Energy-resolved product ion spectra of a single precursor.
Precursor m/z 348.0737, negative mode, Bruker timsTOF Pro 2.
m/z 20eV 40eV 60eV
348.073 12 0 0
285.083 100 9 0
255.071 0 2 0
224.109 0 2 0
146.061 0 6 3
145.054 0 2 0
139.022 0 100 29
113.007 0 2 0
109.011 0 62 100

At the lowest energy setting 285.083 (C16H15NO2S-) is the base peak; at the highest, 109.011 (C6H5S-) is.
- What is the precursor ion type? [M-H]-
- Provide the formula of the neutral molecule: C17H19NO3S2
- Identify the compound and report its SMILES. Cc1c(CS(C)=O)cccc1NC(=O)c1cc2c(s1)CCOC2
